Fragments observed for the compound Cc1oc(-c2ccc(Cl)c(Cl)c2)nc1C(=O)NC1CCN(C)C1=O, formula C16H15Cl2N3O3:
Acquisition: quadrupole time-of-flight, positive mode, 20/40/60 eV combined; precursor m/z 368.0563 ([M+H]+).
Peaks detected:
Product m/z;Int.;ion
183.973;100.0;C8H4Cl2N+
368.057;99.8;C16H16Cl2N3O3+
253.978;57.0;C11H6Cl2NO2+
350.047;54.6;C16H14Cl2N3O2+
98.061;37.1;C5H8NO+
322.052;31.4;C15H14Cl2N3O+
211.968;19.0;C9H4Cl2NO+
156.962;12.0;
252.994;11.0;C11H7Cl2N2O+
225.983;8.1;C10H6Cl2NO+
279.009;6.4;C13H9Cl2N2O+
271.989;5.8;
227.999;4.5;C10H8Cl2NO+
